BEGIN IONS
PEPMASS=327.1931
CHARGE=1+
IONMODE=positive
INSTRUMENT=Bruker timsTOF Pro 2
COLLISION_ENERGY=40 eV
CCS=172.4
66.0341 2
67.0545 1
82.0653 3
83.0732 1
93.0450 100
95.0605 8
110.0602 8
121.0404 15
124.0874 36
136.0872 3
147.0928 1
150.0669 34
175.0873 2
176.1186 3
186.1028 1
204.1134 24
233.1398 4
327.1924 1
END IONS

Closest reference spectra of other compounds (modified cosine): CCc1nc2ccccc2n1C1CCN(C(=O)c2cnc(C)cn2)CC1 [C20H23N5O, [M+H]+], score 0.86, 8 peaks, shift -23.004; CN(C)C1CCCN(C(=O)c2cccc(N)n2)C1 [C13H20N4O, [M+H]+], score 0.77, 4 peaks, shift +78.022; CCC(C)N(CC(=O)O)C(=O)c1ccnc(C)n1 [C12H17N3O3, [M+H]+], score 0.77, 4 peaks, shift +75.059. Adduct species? [M+H]+. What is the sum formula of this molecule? C17H22N6O. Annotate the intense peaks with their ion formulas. 150.0669 C7H8N3O+, 124.0874 C6H10N3+, 93.0450 C5H5N2+. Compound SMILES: Cc1ccc(N(C)C2CCN(C(=O)c3ccnc(C)n3)CC2)nn1.
